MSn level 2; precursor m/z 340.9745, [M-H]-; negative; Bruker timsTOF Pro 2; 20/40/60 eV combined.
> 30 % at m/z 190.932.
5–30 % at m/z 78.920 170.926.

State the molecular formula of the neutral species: C13H9BrF2N2O2
What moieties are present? amide; methoxy; benzene ring; pyridine; aryl fluoride; aryl bromide
Compound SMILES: COc1ccncc1NC(=O)c1c(F)cc(Br)cc1F
